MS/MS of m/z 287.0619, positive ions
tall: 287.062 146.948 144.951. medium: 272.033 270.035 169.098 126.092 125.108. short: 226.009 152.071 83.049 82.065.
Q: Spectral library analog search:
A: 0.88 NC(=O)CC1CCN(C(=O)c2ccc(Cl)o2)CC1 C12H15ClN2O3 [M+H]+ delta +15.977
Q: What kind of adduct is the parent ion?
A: [M+H]+
Q: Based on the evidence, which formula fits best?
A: C12H15ClN2O2S
Q: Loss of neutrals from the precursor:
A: H3N (ammonia) to 270.035
Q: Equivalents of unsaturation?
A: 6
Q: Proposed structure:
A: NC(=O)CC1CCN(C(=O)c2ccc(Cl)s2)CC1
Q: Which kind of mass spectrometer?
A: Bruker timsTOF Pro 2
Q: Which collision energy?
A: 20 eV
Q: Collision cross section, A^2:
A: 160.8
